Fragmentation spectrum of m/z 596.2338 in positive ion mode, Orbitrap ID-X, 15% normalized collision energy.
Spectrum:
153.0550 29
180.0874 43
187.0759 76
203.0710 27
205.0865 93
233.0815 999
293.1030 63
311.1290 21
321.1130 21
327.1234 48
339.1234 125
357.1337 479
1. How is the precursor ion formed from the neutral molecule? [M+NH4]+
2. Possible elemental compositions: C28H34O13 (+0.1 ppm), C34H36Cl2O4 (+1.6 ppm), C24H42Cl2F6S2 (-1.6 ppm), C18H35Cl2F2N10O3P (+4.0 ppm), C22H27F5N8O5 (-4.3 ppm); 339 CHNOPSFCl formulas within 5 ppm
3. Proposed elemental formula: C28H34O13
4. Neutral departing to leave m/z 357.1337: C8H17NO7
5. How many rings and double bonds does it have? 12
6. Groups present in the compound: ester, phenol, alcohol, methoxy, glycoside, benzene ring
7. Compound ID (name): 8-Hydroxypinoresinol-acetat
8. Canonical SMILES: COc1cc(C2OCC3(OC(C)=O)C(c4ccc(OC5OC(CO)C(O)C(O)C5O)c(OC)c4)OCC23)ccc1O
9. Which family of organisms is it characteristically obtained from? Oleaceae
